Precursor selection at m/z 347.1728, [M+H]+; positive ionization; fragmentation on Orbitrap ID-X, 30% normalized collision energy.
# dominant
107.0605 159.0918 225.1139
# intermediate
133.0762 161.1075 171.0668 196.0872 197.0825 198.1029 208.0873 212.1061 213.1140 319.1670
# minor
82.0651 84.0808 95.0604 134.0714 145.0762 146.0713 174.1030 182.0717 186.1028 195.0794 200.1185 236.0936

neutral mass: 346.1654
candidate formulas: C18H18N8 (+0.2 ppm), C20H21F3N2 (-0.5 ppm), C11H24F2N4O6 (-2.5 ppm), C9H24ClFN8O3 (+3.3 ppm), C16H30Cl2F2O (+3.9 ppm); 26 CHNOPSFCl formulas within 5 ppm
formula: C18H18N8
fragments: 236.0936 C13H10N5+; 161.1075 C10H13N2+; 159.0918 C10H11N2+; 146.0713 C8H8N3+; 145.0762 C9H9N2+; 133.0762 C8H9N2+; 107.0605 C6H7N2+; 95.0604 C5H7N2+
smiles: c12nnnn1c1ccccc1nc2N1CCC(CNc2ccccn2)C1
